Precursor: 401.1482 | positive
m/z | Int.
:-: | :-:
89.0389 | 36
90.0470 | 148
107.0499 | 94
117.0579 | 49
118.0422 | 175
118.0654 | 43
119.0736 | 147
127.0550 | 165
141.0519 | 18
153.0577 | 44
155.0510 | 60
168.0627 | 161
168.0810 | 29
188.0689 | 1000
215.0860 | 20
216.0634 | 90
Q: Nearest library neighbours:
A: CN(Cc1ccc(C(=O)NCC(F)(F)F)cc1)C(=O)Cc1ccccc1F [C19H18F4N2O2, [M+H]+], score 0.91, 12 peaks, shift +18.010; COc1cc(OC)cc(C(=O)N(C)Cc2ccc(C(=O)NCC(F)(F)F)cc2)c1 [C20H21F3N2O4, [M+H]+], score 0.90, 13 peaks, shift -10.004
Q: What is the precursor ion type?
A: [M+H]+
Q: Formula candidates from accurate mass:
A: C18H31Cl2FO2S (+0.8 ppm), C22H19F3N2O2 (+2.7 ppm), C28H17FN2 (+8.4 ppm); 154 CHNOPSFCl formulas within 10 ppm
Q: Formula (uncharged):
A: C22H19F3N2O2
Q: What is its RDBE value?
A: 13
Q: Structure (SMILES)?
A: c1cc2ccccc2cc1C(=O)N(C)Cc1ccc(C(=O)NCC(F)(F)F)cc1
Q: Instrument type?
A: Bruker timsTOF Pro 2
Q: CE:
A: 60 eV
Q: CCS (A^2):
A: 199.5
